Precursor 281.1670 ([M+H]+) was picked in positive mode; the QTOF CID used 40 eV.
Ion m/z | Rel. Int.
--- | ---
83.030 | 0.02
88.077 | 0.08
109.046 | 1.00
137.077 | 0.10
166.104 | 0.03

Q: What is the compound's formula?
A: C15H21FN2O2
Q: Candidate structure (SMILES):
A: CC(Cc1ccccc1F)NCC(=O)N1CCOCC1
